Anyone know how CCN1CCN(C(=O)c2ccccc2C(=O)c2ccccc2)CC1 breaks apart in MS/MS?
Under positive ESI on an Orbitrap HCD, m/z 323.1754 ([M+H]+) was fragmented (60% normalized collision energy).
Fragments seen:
107.0491 58
152.0622 63
153.0698 189
209.0599 999
